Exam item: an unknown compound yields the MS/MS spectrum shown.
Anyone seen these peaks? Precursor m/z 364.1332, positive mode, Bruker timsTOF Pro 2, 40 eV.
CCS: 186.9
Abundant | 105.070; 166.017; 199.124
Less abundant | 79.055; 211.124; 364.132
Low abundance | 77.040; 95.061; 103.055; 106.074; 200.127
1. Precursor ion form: [M+H]+
2. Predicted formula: C20H18ClN5
3. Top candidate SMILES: N#Cc1ccnc(N2CCc3c(ncn3CCc3ccccc3)C2)c1Cl
